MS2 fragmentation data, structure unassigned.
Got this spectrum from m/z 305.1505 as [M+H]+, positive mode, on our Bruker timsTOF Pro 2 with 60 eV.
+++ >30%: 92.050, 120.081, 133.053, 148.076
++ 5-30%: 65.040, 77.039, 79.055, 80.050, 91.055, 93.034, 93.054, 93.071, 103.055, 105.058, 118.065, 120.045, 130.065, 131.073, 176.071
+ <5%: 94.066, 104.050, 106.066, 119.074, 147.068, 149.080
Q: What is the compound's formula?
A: C16H20N2O4
Q: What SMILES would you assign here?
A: CCC(=O)Nc1cccc(C(=O)N2CC(C)C(C(=O)O)C2)c1
